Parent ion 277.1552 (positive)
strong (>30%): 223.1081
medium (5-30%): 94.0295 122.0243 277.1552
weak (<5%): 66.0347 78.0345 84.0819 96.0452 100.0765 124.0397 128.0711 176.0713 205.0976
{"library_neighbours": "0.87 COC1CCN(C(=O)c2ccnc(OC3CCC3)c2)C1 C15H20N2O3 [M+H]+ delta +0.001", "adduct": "[M+H]+", "neutral_mass": "276.1474", "formula": "C15H20N2O3", "fragments": "223.1081 C11H15N2O3+, 122.0243 C6H4NO2+, 94.0295 C5H4NO+", "rdbe": "7", "smiles": "O=C(c1ccnc(OC2CCC2)c1)N1CCC(CO)C1", "instrument": "Bruker timsTOF Pro 2", "collision_energy": "20/40/60 eV combined", "ccs": "170.2"}
